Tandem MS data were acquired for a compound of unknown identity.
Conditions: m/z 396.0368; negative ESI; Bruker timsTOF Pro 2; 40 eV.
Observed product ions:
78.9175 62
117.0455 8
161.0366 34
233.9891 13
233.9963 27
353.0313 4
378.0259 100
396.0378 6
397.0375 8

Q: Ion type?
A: [M-H]-
Q: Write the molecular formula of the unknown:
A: C19H16BrN3O2
Q: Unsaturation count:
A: 13
Q: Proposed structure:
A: c1(Br)ccccc1-c1ccc(C(=O)Nc2ccccc2C(N)=O)n1C
Q: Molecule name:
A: 5-(2-bromophenyl)-N-(2-carbamoylphenyl)-1-methyl-1H-pyrrole-2-carboxamide
